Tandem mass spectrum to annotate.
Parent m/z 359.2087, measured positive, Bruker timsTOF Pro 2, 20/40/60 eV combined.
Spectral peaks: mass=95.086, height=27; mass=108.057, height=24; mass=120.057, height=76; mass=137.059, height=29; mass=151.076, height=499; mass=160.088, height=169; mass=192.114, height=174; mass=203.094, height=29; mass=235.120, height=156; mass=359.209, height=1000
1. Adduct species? [M+H]+
2. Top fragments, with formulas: 192.114 C10H14N3O+; 160.088 C9H10N3+; 151.076 C9H11O2+
3. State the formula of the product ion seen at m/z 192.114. C10H14N3O+
4. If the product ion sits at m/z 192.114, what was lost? C9H13NO2
5. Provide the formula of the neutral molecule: C19H26N4O3
6. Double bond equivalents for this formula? 9
7. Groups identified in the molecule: amide, methoxy, aniline nitrogen, pyrrolidine, furan, pyrimidine
8. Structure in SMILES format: CCc1cc(C(=O)NCC2CC(OC)CN2c2ccncn2)oc1CC
